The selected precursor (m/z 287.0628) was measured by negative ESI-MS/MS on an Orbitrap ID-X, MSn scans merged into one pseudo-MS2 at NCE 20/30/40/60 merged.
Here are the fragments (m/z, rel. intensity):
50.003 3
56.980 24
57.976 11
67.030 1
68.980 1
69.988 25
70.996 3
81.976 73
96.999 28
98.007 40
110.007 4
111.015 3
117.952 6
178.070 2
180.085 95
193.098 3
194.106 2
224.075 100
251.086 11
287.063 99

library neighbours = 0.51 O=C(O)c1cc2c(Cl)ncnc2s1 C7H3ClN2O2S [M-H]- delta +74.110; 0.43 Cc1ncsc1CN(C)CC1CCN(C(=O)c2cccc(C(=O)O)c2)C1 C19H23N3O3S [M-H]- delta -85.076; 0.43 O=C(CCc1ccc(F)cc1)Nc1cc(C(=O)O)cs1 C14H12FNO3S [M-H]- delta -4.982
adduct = [M-H]-
formula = C12H17ClN2O2S
fragments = 224.075 C11H14NO2S-; 98.007 C4H4NS-; 81.976 C3NS-
groups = carboxylic acid, tertiary amine, piperidine, thiazole, aryl chloride
smiles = CCC1(C(=O)O)CCN(Cc2ncc(Cl)s2)CC1
